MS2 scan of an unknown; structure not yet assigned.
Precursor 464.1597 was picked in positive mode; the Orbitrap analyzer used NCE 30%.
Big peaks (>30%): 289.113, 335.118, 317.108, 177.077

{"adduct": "[M+H]+", "neutral_losses": "C5H7NO3 (pyroglutamic acid) to 335.118", "formula": "C20H25N5O6S", "class": "Carboxylic acids and derivatives / Amino acids, peptides, and analogues", "smiles": "Cc1cc(C(=O)NC(CCC(=O)O)C(=O)O)sc1CCC1CNc2[nH]c(N)nc(=O)c2C1", "name": "Pelitrexol"}
